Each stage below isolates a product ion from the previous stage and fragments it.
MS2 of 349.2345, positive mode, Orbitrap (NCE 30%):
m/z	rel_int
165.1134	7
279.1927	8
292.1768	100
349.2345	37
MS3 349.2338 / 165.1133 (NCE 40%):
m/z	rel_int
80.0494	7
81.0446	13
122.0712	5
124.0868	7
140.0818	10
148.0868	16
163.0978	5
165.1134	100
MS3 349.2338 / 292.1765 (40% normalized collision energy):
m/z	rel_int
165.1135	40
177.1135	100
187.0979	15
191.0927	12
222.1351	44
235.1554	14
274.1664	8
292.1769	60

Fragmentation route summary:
C17H29N6O2+, minus C9H16N2O2 gives C8H13N4+
C17H29N6O2+, minus C3H7N gives C14H22N5O2+
Precursor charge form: [M+H]+. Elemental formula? C17H28N6O2. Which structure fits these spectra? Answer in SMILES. CCCC(=O)NCC(=O)Nc1c(C)nc(N2CCN(C)CC2)nc1C.
